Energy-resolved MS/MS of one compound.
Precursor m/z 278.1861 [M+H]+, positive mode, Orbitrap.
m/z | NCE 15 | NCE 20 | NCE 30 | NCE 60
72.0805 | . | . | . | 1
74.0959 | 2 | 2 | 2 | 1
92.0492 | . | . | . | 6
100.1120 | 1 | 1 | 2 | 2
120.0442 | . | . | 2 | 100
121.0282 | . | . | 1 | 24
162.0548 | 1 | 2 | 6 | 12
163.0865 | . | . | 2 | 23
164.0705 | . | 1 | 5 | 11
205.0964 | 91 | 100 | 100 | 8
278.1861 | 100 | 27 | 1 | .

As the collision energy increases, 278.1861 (C15H24N3O2+) gives way to 120.0442 (C7H6NO+) as the dominant ion.
Best-fit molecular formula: C15H23N3O2
Annotation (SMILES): CCN(CC)CCNC(=O)c1ccc(NC(C)=O)cc1
State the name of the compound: N-Acetylprocainamide
